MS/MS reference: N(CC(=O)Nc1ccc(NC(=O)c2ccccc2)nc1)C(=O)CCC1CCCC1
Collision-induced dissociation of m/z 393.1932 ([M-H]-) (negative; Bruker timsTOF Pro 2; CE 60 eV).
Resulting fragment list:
Abundant (over 30%): m/z 212.084 [C12H10N3O-] / 107.050 [C7H7O-] / 134.036 [C6H4N3O-] / 269.105 [C14H13N4O2-]
Less abundant (5 to 30%): m/z 191.058 [C8H7N4O2-] / 211.074 / 184.064
Low abundance (up to 5%): m/z 164.069
Ion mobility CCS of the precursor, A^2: 214.5
